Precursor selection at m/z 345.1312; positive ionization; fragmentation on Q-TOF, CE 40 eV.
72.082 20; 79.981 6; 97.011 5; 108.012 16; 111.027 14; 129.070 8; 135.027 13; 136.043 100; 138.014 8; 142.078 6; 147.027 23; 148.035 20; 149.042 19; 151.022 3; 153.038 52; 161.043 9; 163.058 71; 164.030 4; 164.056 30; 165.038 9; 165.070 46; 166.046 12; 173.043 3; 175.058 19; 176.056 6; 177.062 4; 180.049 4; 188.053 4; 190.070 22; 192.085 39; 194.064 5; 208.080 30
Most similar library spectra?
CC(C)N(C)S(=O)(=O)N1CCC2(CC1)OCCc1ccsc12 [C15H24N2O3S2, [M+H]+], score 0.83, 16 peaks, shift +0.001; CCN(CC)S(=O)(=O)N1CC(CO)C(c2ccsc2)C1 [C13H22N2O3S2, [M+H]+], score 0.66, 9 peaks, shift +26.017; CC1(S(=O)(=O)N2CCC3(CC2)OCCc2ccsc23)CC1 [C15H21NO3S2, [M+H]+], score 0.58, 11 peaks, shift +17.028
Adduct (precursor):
[M+H]+
Candidate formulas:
C12H23ClF2N4OS (-2.9 ppm), C15H24N2O3S2 (+3.2 ppm), C11H20F3N4O3P (+4.1 ppm); 76 CHNOPSFCl formulas within 10 ppm
Formula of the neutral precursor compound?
C15H24N2O3S2
Double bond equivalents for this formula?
5
What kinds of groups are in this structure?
sulfonamide; piperidine; thiophene
Proposed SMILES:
CCN(CC)S(=O)(=O)N1CCC2(CC1)OCCc1ccsc12
